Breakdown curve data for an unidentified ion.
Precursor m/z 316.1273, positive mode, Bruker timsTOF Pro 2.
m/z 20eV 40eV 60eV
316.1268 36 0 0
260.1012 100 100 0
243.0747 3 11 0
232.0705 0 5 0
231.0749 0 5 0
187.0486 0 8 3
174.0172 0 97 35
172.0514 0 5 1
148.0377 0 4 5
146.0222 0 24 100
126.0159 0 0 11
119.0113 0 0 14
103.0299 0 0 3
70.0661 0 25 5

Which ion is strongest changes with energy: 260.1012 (C11H13F3N3O+) at the low end, 146.0222 (C6H3F3N+) at the high end.
What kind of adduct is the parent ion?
[M+H]+
Which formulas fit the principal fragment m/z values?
260.1012 C11H13F3N3O+, 243.0747 C11H10F3N2O+, 174.0172 C7H3F3NO+, 146.0222 C6H3F3N+, 70.0661 C4H8N+
Molecular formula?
C14H16F3N3O2
Please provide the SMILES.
C(F)(F)(F)c1cnccc1C(=O)NC1CCN(C(=O)CC)C1
